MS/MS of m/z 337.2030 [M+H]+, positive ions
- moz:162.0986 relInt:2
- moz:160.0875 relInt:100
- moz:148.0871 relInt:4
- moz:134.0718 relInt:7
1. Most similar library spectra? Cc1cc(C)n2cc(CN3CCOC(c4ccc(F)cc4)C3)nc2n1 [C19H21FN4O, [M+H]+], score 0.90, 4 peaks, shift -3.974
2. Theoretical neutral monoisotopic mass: 336.1950
3. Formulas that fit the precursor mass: C20H24N4O (+2.1 ppm), C10H22F2N10O (+3.3 ppm), C12H28N6O3S (+4.1 ppm), C13H21FN10 (+6.7 ppm), C16H30ClFN2O2 (-6.7 ppm); 25 CHNOPSFCl formulas within 10 ppm
4. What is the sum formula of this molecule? C20H24N4O
5. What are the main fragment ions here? 160.0875 C9H10N3+; 148.0871 C8H10N3+; 134.0718 C7H8N3+
6. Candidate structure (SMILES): Cc1cc(C)n2cc(CN3CC(C)OC(c4ccccc4)C3)nc2n1
7. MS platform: Bruker timsTOF Pro 2
8. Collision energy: 40 eV
9. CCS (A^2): 190.0
